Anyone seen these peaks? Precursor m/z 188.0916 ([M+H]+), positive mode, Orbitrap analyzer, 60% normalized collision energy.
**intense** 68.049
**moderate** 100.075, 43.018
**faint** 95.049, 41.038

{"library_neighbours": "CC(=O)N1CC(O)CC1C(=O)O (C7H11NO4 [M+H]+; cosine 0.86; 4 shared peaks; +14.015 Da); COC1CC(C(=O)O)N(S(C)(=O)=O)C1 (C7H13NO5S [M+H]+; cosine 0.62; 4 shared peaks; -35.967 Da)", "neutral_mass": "187.0845", "candidate_formulas": "C8H13NO4 (-0.7 ppm)", "formula": "C8H13NO4", "fragments": "100.075 C5H10NO+; 68.049 C4H6N+; 43.018 C2H3O+", "smiles": "COC1CC(C(=O)O)N(C(C)=O)C1", "name": "(2R,4S)-1-acetyl-4-methoxypyrrolidine-2-carboxylic acid"}
